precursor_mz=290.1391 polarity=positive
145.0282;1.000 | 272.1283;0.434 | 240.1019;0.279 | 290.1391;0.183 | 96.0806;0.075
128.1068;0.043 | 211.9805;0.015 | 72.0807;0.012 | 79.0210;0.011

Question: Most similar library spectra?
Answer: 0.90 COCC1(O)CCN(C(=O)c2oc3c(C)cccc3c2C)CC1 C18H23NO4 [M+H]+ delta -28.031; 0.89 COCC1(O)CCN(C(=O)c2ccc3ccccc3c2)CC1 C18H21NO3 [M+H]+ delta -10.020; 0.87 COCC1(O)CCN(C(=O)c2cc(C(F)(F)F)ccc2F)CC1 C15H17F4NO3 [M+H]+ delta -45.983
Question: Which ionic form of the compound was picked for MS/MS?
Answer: [M+H]+
Question: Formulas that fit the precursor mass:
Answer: C8H21ClFN5O3 (+0.4 ppm), C16H19NO4 (+1.4 ppm), C17H15N5 (-3.2 ppm), C11H20ClN5O2 (+4.4 ppm); 10 CHNOPSFCl formulas within 5 ppm
Question: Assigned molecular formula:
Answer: C16H19NO4
Question: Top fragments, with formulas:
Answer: 272.1283 C16H18NO3+, 240.1019 C15H14NO2+, 145.0282 C9H5O2+, 128.1068 C7H14NO+, 96.0806 C6H10N+
Question: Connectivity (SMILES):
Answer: COCC1(O)CCN(C(=O)c2coc3ccccc23)CC1
Question: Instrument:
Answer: Orbitrap ID-X
Question: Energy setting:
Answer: NCE 20%
